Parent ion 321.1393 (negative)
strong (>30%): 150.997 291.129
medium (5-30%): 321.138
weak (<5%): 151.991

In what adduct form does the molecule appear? [M-H]-. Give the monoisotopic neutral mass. 322.1463. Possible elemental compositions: C15H22N4O2S (+0.7 ppm), C14H24ClFN2O3 (+1.9 ppm), C14H27ClN2O2S (-5.0 ppm), C18H24FO2P (-10.0 ppm); 38 CHNOPSFCl formulas within 10 ppm. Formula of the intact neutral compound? C15H22N4O2S. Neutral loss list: CH2O (formaldehyde) to 291.129. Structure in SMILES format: CN1C2CCC1CN(C(=O)Nc1nc3c(s1)COCC3)CC2. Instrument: Bruker timsTOF Pro 2. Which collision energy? stepped 20/40/60 eV. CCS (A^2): 182.3.
